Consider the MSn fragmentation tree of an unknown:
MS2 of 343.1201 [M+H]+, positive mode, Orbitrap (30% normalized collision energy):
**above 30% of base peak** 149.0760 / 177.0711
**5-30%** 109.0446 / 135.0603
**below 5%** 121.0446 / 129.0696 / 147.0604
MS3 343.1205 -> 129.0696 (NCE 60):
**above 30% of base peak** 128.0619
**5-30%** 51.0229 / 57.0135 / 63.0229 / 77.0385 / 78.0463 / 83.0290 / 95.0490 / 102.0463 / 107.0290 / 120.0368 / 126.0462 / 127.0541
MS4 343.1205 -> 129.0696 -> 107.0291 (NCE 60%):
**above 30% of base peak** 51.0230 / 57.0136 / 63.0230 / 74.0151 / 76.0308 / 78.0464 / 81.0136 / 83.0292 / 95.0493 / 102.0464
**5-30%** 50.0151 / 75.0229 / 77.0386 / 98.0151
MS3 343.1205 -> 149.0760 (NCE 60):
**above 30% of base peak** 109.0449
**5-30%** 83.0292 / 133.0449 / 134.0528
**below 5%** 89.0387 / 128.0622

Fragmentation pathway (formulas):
C17H16FN4O3+ -(C7H7FN4O3)-> C10H9+
C17H16FN4O3+ -(C7H6N4O3)-> C10H10F+
formula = C17H15FN4O3
smiles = n1(C)cc(-c2noc(C3(Cc4ccc(F)cc4)CC3)n2)c(=O)[nH]c1=O
